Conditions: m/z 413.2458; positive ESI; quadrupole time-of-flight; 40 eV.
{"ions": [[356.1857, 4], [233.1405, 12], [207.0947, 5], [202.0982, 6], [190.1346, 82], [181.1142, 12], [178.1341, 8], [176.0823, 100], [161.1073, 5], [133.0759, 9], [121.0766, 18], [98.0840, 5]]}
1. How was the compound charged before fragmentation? [M+H]+
2. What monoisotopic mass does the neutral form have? 412.2387
3. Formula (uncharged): C22H29FN6O
4. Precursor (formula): C22H30FN6O+
5. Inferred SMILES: CN1CCN(c2ccc(CNC(=O)N3CCN(c4ccccc4F)CC3)cn2)CC1
